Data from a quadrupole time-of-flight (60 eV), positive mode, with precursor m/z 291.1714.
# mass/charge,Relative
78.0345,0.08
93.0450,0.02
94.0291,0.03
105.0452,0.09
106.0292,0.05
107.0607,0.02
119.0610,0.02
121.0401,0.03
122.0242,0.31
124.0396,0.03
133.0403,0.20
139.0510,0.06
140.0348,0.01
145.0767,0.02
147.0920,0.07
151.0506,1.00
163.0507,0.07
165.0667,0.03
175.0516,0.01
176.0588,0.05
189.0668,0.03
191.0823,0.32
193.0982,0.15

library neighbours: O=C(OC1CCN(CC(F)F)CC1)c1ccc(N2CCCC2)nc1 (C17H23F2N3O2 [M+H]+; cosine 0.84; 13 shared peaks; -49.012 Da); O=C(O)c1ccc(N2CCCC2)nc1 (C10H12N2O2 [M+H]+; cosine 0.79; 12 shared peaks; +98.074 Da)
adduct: [M+H]+
candidate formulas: C14H27O4P (-2.0 ppm), C15H27ClO3 (-2.6 ppm), C16H22N2O3 (+3.7 ppm); 16 CHNOPSFCl formulas within 10 ppm
formula: C16H22N2O3
fragments: 193.0982 C10H13N2O2+; 191.0823 C10H11N2O2+; 151.0506 C7H7N2O2+; 133.0403 C7H5N2O+; 122.0242 C6H4NO2+
rdbe: 7
smiles: O=C(OC1CCCC1OC)c1ccc(N2CCCC2)nc1
name: (1S,2S)-2-methoxycyclopentyl 6-(pyrrolidin-1-yl)pyridine-3-carboxylate
